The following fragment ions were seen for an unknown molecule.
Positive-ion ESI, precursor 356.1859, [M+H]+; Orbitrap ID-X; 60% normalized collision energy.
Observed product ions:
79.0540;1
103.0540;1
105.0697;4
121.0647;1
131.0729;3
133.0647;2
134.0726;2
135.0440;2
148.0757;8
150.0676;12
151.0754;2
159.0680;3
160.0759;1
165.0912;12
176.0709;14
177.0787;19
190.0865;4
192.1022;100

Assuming [M+H]+, subtracting the adduct gives 356.1859 - 1.0073 = 355.1786 Da for the neutral.
Against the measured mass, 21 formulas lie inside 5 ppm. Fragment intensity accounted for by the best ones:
C21H25NO4 +0.7 ppm, 100%
C14H25N7O2S -1.2 ppm, 100%
C18H26FNO5 -2.5 ppm, 100%
C16H26ClN5O2 +3.2 ppm, 100%
Tie-break: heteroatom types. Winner C21H25NO4 (+0.7 ppm, RDBE 10); runner-up C14H25N7O2S needs more element kinds.
What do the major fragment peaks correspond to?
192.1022 C11H14NO2+, loss of C10H12O2
190.0865 C11H12NO2+, loss of C10H14O2
177.0787 C10H11NO2+, loss of C11H15O2
176.0709 C10H10NO2+, loss of C11H16O2
165.0912 C10H13O2+, loss of C11H13NO2
159.0680 C10H9NO+, loss of C11H17O3
150.0676 C9H10O2+, loss of C12H16NO2
148.0757 C9H10NO+, loss of C12H16O3
105.0697 C8H9+, loss of C13H17NO4
It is Rotundine, C21H25NO4; SMILES string COc1cc2c(cc1OC)C1Cc3ccc(OC)c(OC)c3CN1CC2.
Chemical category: Alkaloids and derivatives > Protoberberine alkaloids and derivatives
In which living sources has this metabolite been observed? Corydalis cava, Stephania venosa and 49 more
